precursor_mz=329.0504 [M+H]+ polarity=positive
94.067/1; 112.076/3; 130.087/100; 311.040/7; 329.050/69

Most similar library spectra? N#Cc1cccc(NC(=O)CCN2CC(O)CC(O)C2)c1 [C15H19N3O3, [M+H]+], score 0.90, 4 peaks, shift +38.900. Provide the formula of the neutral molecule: C13H17BrN2O3. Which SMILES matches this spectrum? c1cc(Br)ccc1NC(=O)CN1CC(O)CC1CO. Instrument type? Bruker timsTOF Pro 2. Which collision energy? 20 eV. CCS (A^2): 172.5.
